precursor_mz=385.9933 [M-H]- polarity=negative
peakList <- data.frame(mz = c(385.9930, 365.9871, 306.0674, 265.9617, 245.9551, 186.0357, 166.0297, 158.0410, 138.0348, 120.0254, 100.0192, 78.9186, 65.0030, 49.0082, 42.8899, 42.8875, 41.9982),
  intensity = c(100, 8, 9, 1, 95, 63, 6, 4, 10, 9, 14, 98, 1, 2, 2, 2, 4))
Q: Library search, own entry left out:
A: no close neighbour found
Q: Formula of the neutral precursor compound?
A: C17H11BrFN3O2
Q: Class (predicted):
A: Carbonyl compounds
Q: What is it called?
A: ERK5-IN-2
Q: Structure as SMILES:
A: O=C(Nc1cccnc1)c1cc(C(=O)c2c(F)cccc2Br)c[nH]1
Q: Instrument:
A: Orbitrap ID-X, MSn scans merged into one pseudo-MS2
Q: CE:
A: NCE 20/40/45/60 merged
